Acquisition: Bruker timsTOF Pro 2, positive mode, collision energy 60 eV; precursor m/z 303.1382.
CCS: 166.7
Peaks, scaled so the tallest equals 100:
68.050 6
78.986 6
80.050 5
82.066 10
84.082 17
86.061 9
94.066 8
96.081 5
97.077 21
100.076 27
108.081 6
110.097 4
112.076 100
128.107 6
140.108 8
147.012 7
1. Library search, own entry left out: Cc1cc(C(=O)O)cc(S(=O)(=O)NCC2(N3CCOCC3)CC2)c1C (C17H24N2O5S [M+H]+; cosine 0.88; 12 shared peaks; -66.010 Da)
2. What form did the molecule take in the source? [M+H]+
3. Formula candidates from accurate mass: C13H22N2O4S (+3.0 ppm), C14H23O5P (+8.6 ppm), C13H25ClF2OS (+8.8 ppm); 38 CHNOPSFCl formulas within 10 ppm
4. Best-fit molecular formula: C13H22N2O4S
5. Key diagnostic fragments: 100.076 = methylene-morpholinium
6. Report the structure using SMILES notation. CS(=O)(=O)C1(C(=O)NCC2(N3CCOCC3)CC2)CC1
